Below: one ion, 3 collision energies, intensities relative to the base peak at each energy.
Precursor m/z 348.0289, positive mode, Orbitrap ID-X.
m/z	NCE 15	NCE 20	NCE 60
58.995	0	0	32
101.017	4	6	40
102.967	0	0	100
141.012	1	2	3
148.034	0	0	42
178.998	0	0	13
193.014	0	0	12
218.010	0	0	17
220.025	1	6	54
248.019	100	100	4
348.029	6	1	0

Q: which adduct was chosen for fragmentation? [M+H]+
Q: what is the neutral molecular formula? C15H13N3OS3
Canonical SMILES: c1cc(-c2csc(SCC(=O)Nc3nccs3)n2)ccc1C
